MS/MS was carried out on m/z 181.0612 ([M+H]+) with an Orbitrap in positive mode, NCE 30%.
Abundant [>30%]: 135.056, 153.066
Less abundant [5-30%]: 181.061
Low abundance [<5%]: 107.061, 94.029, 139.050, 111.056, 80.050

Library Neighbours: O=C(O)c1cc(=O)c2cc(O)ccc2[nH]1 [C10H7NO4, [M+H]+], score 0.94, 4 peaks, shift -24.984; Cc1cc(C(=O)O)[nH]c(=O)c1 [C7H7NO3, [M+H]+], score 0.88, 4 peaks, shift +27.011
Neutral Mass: 180.0535
Formula: C8H8N2O3
Smiles: CC(=O)Nc1ccc(C(=O)O)nc1
